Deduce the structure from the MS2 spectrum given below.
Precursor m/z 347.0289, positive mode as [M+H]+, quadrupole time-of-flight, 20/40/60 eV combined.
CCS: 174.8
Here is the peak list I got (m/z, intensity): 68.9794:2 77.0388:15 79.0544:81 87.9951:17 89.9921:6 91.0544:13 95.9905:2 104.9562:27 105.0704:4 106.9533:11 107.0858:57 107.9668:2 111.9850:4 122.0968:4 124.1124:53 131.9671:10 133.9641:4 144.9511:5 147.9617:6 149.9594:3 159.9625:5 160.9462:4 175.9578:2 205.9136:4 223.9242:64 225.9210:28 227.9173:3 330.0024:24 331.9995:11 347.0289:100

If [M+H]+ is correct, the neutral compound is 347.0289 - 1.0073 = 346.0216 Da.
Formula: C13H15ClN2O3S2, +1.0 ppm, RDBE 7 (one of 141 candidates at 10 ppm).
How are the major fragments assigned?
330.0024 C13H13ClNO3S2+, loss of ammonia (H3N)
223.9242 C5H3ClNO3S2+, loss of C8H13N
124.1124 C8H14N+, loss of C5H2ClNO3S2
107.0858 C8H11+, loss of C5H5ClN2O3S2
79.0544 C6H7+, loss of C7H9ClN2O3S2
Give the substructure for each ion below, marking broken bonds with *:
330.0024 *S(=O)(=O)c1sc(Cl)cc1C(=O)NC1C2C3CCC(C3)C12
223.9242 *C(=O)c1cc(Cl)sc1S(N)(=O)=O
124.1124 *NC1C2C3CCC(C3)C12
107.0858 *C1C2C3CCC(C3)C12
Structure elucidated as NS(=O)(=O)c1sc(Cl)cc1C(=O)NC1C2C3CCC(C3)C12; its formula is C13H15ClN2O3S2.
